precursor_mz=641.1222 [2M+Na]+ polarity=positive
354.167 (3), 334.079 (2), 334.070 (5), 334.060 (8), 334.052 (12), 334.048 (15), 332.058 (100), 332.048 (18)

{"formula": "C14H13ClFN3O2", "precursor_ion": "C28H26Cl2F2N6NaO4+", "instrument": "Bruker timsTOF Pro 2", "collision_energy": "stepped 20/40/60 eV", "ccs": "225.2"}
